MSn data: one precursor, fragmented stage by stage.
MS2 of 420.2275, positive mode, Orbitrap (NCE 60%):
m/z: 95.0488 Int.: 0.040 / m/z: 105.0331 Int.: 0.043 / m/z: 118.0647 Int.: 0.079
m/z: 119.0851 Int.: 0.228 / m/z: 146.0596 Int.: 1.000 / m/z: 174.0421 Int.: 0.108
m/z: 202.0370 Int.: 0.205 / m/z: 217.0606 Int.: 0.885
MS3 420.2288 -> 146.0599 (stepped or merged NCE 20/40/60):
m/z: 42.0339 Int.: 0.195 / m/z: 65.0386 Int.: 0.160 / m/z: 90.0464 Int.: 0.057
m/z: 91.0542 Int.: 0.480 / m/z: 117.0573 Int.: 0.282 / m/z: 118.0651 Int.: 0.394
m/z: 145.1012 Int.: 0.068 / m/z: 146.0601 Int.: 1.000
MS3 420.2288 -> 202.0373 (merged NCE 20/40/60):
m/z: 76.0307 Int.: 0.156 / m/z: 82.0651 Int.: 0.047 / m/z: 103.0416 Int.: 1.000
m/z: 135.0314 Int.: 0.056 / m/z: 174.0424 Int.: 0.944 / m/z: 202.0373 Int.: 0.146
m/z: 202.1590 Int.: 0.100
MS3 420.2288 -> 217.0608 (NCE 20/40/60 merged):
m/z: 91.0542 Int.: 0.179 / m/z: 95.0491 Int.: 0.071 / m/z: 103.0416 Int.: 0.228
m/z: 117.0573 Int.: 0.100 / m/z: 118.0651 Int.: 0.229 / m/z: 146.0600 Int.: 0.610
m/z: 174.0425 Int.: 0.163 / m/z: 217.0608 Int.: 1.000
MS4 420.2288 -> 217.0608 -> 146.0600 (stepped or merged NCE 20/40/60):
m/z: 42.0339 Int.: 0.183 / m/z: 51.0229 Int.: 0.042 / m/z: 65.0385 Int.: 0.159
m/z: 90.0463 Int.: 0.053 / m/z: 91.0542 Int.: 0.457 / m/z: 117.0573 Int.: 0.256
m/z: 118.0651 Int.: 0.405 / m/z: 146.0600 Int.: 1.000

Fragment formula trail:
C25H30N3O3+ -(C16H22N2O2)-> C9H8NO+
C25H30N3O3+ -(C15H24N)-> C10H6N2O3+
C25H30N3O3+ -(C14H21N)-> C11H9N2O3+ -(C2HNO2)-> C9H8NO+
adduct	[M+H]+
formula	C25H29N3O3
smiles	Cc1ccc(CC2CCN(C(=O)c3ccc(C4(C)NC(=O)NC4=O)cc3)CC2)cc1C
